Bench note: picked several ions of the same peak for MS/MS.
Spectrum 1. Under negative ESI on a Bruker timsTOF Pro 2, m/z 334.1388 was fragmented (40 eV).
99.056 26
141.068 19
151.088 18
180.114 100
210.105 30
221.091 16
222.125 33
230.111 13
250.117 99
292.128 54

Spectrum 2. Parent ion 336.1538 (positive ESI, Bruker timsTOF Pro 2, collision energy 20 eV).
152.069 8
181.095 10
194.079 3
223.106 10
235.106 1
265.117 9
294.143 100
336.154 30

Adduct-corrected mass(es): 335.1461 from 334.1388 as [M-H]-, 335.1465 from 336.1538 as [M+H]+.
Best-fit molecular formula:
C14H20F3N3O3
Note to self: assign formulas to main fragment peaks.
from the [M-H]- precursor, 292.128 C12H17F3N3O2-, 250.117 C10H15F3N3O-, 222.125 C11H16N3O2-, 180.114 C9H14N3O-, 99.056 C4H7N2O-
Putative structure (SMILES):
C(C)(=O)N1CC(NC(=O)C2CN(C(C)=O)C2)CCC1C(F)(F)F
